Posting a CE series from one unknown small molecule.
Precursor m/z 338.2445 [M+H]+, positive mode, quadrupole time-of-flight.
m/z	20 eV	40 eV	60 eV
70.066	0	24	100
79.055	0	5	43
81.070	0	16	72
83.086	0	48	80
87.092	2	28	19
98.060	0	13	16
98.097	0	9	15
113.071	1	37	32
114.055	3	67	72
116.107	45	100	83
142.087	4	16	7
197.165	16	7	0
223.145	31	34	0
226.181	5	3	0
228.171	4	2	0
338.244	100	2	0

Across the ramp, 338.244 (C18H32N3O3+) is the base peak at the low end and 70.066 (C4H8N+) at the high end.
fragments: 223.145 C12H19N2O2+; 197.165 C11H21N2O+; 142.087 C7H12NO2+; 116.107 C6H14NO+; 114.055 C5H8NO2+; 113.071 C5H9N2O+; 98.097 C6H12N+; 98.060 C5H8NO+
formula: C18H31N3O3
smiles: O=C(C1CCCCC1)N1CCC(NC(=O)N2CCCC2CCO)C1
